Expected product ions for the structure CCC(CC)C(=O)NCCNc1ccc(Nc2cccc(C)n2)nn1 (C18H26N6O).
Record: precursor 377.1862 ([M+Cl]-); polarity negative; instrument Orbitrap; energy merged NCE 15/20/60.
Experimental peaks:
Intense:
41.998 [CNO-], 93.045, 143.049, 254.128
